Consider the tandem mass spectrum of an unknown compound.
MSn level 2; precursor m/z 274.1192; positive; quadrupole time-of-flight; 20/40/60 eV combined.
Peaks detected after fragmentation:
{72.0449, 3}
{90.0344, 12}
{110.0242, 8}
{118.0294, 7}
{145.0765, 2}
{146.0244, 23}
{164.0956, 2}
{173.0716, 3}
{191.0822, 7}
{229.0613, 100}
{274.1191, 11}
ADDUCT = [M+H]+
FORMULA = C14H15N3O3
SMILES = c1c(C(=O)Nc2cccc(C(=O)N(C)C)c2)noc1C
